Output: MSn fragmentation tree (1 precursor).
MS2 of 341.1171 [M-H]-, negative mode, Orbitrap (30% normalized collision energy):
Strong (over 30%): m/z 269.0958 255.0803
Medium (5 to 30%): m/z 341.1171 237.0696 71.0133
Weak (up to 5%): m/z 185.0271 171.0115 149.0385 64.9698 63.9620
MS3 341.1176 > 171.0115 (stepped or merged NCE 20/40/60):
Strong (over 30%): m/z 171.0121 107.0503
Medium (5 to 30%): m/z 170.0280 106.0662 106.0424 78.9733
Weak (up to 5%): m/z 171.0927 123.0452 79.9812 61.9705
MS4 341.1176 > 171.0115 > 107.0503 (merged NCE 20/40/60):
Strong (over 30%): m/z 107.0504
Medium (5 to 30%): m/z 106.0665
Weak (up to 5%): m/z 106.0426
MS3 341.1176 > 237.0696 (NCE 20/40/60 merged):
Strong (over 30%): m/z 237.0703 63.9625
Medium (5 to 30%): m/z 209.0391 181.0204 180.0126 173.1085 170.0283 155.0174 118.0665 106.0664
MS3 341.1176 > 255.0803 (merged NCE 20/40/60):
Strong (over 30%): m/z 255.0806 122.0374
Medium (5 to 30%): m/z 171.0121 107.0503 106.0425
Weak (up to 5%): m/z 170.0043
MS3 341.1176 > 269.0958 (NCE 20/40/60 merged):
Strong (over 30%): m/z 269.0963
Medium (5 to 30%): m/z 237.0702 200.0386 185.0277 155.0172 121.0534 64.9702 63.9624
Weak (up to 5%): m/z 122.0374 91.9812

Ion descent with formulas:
C15H21N2O5S- -(C8H14N2O2)-> C7H7O3S- -(O2S)-> C7H7O-
C15H21N2O5S- -(C4H8O3)-> C11H13N2O2S-
C15H21N2O5S- -(C4H6O2)-> C11H15N2O3S-
C15H21N2O5S- -(C3H4O2)-> C12H17N2O3S-
{"formula": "C15H22N2O5S", "smiles": "COc1ccc(C)cc1S(=O)(=O)N1CCN(CCC(=O)O)CC1"}
